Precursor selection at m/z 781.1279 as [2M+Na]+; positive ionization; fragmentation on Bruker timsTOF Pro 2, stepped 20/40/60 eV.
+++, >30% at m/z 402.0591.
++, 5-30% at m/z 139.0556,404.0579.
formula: C18H15F2NO4S
fragments: 139.0556 C8H8FO+
smiles: COc1ccc(CS(=O)(=O)Cc2coc(-c3ccc(F)cc3)n2)cc1F
name: 4-{[(3-fluoro-4-methoxyphenyl)methanesulfonyl]methyl}-2-(4-fluorophenyl)-1,3-oxazole
